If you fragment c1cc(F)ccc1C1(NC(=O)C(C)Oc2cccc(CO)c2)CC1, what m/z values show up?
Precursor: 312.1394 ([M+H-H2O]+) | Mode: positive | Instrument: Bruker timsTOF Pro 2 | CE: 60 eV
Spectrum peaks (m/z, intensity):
77.0391/100 "C6H5+"
79.0545/50 "C6H7+"
103.0547/36 "C8H7+"
105.0695/21 "C8H9+"
107.0496/76 "C7H7O+"
109.0454/27 "C7H6F+"
146.0531/22
148.0561/46 "C9H7FN+"
162.0714/57 "C10H9FN+"
165.0698/18
183.0608/31
207.0601/45
CCS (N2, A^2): 166.1
